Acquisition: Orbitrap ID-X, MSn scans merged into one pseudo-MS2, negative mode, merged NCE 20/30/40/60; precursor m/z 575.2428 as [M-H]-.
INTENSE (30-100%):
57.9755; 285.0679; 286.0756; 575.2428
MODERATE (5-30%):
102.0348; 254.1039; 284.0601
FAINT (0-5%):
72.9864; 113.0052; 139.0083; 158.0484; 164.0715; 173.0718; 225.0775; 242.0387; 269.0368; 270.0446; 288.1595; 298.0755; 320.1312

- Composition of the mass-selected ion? C30H35N6O4S-
- MolecularFormula: C30H36N6O4S
- Rings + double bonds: 16
- Structural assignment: CCOC(=O)c1cccc(NC(=O)CCCCCCCSc2nnc(Cc3nn(C)c(=O)c4ccccc34)n2C)c1
- Putative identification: IL-15-IN-1
